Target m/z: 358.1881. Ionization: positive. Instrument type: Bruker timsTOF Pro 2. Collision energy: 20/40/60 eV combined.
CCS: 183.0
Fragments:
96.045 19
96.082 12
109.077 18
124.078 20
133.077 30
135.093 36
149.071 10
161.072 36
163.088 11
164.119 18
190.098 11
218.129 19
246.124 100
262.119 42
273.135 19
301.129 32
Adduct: [M+H]+
Formula: C18H23N5O3
Smiles: Cc1cc(CNC(=O)C2CC(=O)N(C3CC3)C2c2cnn(C)c2C)on1
